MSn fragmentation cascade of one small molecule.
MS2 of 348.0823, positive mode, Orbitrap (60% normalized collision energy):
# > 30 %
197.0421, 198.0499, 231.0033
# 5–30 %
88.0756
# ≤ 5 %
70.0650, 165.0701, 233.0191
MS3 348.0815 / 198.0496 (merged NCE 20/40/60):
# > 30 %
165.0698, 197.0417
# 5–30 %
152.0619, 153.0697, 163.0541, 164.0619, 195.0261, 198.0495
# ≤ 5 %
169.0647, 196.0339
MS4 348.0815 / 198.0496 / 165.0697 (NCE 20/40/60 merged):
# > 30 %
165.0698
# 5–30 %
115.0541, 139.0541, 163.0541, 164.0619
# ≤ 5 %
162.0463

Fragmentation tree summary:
C18H19ClNO2S+, minus C5H9ClNO2 gives C13H10S+, minus HS gives C13H9+
{"adduct": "[M+H]+", "formula": "C18H18ClNO2S", "smiles": "O=C(Cc1cc(Cl)ccc1Sc1ccccc1)N1CCOCC1"}
